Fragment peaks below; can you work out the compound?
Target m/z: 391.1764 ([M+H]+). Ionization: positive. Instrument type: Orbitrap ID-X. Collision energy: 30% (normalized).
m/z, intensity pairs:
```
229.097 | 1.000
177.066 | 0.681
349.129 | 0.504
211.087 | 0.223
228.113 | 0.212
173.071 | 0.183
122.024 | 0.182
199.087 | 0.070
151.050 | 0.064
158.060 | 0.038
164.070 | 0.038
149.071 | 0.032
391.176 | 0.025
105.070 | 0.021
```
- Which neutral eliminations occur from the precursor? C3H6 (propene) to 349.129
- What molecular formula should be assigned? C22H22N4O3
- Equivalents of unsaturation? 14
- Proposed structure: CC(C)Oc1ccc(C(=O)N2CC(n3nc(-c4ccccc4)ccc3=O)C2)cn1
